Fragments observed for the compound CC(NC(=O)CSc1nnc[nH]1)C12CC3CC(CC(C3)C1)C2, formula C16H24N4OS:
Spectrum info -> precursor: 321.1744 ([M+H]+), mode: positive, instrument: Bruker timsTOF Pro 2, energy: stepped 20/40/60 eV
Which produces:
|No.|ProductMz|Abund|Annotation|
|-----|-----|-----|-----|
|1|81.0700|26|C6H9+|
|2|107.0857|20|C8H11+|
|3|114.0124|23|C3H4N3S+|
|4|121.1018|15|C9H13+|
|5|142.0074|21|C4H4N3OS+|
|6|159.0342|27|C4H7N4OS+|
|7|163.1489|59|C12H19+|
|8|321.1749|100|C16H25N4OS+|
